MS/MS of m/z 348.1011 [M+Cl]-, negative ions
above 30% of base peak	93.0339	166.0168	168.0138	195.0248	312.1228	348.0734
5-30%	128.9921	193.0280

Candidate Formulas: C18H19NO4 (+0.9 ppm), C16H21F2NOS (+1.6 ppm), C13H22F3NO2S (-2.0 ppm), C11H16F5N5 (-2.8 ppm); 16 CHNOPSFCl formulas within 5 ppm
Formula: C18H19NO4
Neutral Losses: ClH (hydrogen chloride) to 312.1228
Groups: ester; amide; benzene ring
Smiles: CCOC(=O)c1cccc(NC(=O)CCOc2ccccc2)c1
Instrument: Orbitrap ID-X
Collision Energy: NCE 15/20/60 merged
